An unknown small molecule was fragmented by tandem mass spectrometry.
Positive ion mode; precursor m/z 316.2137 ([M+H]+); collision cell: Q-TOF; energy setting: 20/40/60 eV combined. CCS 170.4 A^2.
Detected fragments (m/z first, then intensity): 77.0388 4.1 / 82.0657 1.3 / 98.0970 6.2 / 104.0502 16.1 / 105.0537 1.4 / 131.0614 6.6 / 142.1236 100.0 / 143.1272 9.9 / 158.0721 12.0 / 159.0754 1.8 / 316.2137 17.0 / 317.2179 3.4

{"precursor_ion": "C17H26N5O+", "formula": "C17H25N5O", "rdbe": "8", "groups": "alcohol; secondary amine; tertiary amine; benzene ring; piperidine", "smiles": "OCCN1CCC(CNCc2ccc(-n3cncn3)cc2)CC1"}
